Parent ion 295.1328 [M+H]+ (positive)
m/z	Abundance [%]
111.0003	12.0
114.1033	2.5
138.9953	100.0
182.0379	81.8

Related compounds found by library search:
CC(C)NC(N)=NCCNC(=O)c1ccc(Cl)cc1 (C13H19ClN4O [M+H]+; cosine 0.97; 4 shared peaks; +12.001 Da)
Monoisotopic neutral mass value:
294.1247
Formula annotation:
C14H19ClN4O
Proposed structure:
C=C(C)CNC(N)=NCCNC(=O)c1ccc(Cl)cc1
MS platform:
Bruker timsTOF Pro 2
Which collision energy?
40 eV
CCS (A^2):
174.8
